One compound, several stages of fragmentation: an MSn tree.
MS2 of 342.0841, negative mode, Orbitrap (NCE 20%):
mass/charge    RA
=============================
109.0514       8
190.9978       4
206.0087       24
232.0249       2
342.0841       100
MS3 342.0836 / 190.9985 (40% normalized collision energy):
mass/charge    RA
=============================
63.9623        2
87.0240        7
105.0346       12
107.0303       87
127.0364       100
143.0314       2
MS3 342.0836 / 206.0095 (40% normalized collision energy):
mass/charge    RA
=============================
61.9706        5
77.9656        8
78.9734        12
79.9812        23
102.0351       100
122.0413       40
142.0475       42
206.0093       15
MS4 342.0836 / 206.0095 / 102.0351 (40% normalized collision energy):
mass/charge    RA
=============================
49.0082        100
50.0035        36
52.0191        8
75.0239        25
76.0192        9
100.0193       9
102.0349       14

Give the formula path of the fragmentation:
C13H14F2N5O2S-, minus C6H9N5 gives C7H5F2O2S-
C13H14F2N5O2S-, minus C6H8N4 gives C7H6F2NO2S-
Adduct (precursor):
[M-H]-
Proposed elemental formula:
C13H15F2N5O2S
Q: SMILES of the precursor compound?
O=S(=O)(c1cccc(C(F)F)c1)N1CCN(c2ncn[nH]2)CC1
Compound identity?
1-[3-(difluoromethyl)benzenesulfonyl]-4-(1H-1,2,4-triazol-3-yl)piperazine
